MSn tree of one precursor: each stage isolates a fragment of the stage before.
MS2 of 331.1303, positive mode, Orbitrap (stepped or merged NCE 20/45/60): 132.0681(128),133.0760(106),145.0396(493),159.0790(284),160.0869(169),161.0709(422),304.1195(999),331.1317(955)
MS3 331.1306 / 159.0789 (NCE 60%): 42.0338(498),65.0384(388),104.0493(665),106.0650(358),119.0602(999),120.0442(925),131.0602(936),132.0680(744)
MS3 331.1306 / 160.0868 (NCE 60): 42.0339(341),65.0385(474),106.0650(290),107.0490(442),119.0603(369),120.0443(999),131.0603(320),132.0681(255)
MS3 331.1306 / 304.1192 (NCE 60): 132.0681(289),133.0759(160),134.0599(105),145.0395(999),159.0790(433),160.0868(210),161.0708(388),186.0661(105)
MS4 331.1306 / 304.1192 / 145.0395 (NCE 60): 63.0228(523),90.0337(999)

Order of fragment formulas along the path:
C18H15N6O+, minus C9H6N3O gives C9H9N3+
C18H15N6O+, minus C9H5N3O gives C9H10N3+
C18H15N6O+, minus CHN gives C17H14N5O+
Q: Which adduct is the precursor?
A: [M+H]+
Q: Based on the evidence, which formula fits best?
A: C18H14N6O
Q: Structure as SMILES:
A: O=C(Nc1ccc(-n2ccnc2)cc1)c1ccc(-n2cnnc2)cc1
